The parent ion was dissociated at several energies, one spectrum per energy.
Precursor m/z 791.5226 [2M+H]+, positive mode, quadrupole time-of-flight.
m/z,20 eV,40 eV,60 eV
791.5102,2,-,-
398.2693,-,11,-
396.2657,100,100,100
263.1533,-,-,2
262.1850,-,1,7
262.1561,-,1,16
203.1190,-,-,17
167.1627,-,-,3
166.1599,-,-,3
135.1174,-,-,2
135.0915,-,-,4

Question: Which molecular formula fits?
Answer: C24H33N3O2
Question: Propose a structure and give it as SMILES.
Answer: CCN1C(=O)CCC(C(=O)N(C)C2C3CC4CC(C3)CC2C4)C1c1ccncc1
